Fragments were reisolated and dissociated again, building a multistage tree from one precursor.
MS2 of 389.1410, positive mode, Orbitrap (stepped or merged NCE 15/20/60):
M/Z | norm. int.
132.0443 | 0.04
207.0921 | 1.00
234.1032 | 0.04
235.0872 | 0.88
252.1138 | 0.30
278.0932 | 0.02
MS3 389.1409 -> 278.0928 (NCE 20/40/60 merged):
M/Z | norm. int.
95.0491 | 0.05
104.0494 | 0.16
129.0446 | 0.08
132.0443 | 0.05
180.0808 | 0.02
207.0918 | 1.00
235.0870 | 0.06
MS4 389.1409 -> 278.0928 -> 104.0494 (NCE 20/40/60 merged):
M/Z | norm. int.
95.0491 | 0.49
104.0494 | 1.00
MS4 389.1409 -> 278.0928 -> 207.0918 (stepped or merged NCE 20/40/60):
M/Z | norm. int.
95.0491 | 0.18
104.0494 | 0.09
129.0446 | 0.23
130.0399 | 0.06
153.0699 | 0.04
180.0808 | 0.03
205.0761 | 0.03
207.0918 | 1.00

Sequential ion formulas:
C22H18FN4O2+ -(C6H6FN)-> C16H12N3O2+ -(C9H6N2O2)-> C7H6N+
C22H18FN4O2+ -(C6H6FN)-> C16H12N3O2+ -(C2HNO2)-> C14H11N2+
Adduct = [M+H]+
Formula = C22H17FN4O2
Smiles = O=C(Nc1ccccc1F)NC1N=C(c2ccccc2)c2ccccc2NC1=O
